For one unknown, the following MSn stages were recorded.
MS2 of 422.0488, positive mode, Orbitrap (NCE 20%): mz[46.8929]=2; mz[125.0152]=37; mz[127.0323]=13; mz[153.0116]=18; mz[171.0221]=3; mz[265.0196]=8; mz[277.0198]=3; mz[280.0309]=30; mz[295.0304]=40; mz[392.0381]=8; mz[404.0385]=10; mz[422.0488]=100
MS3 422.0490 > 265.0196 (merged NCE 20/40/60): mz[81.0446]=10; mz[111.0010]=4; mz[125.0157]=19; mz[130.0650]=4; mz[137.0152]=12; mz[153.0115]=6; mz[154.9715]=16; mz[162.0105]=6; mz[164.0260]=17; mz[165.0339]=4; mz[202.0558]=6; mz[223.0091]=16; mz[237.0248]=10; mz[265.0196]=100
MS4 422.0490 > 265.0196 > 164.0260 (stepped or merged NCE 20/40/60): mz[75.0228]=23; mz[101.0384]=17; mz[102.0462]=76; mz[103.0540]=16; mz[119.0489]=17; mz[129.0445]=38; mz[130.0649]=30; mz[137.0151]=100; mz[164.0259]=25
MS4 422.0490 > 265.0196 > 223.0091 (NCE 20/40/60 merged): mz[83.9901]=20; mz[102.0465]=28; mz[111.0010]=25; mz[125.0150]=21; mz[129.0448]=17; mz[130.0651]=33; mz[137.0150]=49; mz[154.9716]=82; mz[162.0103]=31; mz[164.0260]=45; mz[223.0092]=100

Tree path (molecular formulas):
C19H18Cl2N3O2S+ -(C7H8ClNO)-> C12H10ClN2OS+ -(C2H2O)-> C10H8ClN2S+
{"adduct": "[M+H]+", "formula": "C19H17Cl2N3O2S", "smiles": "O=C(CSc1ncc(CO)n1Cc1ccc(Cl)cc1)Nc1cccc(Cl)c1"}
